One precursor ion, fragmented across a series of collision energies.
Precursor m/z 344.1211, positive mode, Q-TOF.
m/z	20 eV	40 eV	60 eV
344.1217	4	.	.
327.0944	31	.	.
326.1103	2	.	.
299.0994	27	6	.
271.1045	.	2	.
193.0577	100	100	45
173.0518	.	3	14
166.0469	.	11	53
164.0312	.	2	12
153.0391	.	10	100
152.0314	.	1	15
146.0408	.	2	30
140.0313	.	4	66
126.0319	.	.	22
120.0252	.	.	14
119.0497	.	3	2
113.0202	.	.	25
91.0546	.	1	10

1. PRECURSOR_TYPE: [M+H]+
2. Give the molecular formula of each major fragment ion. 327.0944 C18H13F2N2O2+; 299.0994 C17H13F2N2O+; 193.0577 C10H7F2N2+; 164.0312 C9H4F2N+; 113.0202 C6H3F2+
3. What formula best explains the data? C18H15F2N3O2
4. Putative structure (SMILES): NC(=O)Cc1cccc(OCc2ccn(-c3ccc(F)cc3F)n2)c1
